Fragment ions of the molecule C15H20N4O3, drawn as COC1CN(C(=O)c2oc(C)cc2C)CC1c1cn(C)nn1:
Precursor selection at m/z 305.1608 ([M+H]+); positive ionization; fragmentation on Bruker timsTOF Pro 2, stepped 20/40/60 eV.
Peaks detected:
m/z        Int.
---------------------
94.0661    7
107.0698   2
108.0816   7
110.0683   10
110.0972   3
123.0453   100
124.0773   2
126.0924   3
138.0919   8
149.0718   3
209.1045   62
305.1621   14
CCS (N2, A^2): 169.7
